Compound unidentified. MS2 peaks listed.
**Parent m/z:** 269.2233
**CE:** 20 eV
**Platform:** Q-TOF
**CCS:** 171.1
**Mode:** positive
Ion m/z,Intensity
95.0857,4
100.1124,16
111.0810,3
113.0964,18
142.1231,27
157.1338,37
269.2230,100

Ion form [M+H]+; neutral M computed as 269.2233 - 1.0073 = 268.2160.
10 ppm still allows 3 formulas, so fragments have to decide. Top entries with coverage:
C15H28N2O2 +3.5 ppm, 100%
C8H25FN8O +9.3 ppm, 15%
C10H26F2N6 -10.0 ppm, 15%
In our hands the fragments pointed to C15H28N2O2: +3.5 ppm, RDBE 3.
Observed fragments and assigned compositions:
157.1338 C8H17N2O+, loss of C7H12O
142.1231 C8H16NO+, loss of C7H13NO
113.0964 C7H13O+, loss of C8H16N2O
111.0810 C7H11O+, loss of C8H18N2O
100.1124 C6H14N+, loss of C9H15NO2
95.0857 C7H11+, loss of C8H18N2O2
For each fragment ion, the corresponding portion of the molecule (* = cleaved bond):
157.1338 *NCC(=O)N1CCC(C)CC1
142.1231 *CNC(C)C1CCOCC1
113.0964 *C(C)C1CCOCC1
111.0810 *C(C)C1CCOCC1
The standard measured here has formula C15H28N2O2 and structure C(NC(C)C1CCOCC1)C(=O)N1CCC(C)CC1.
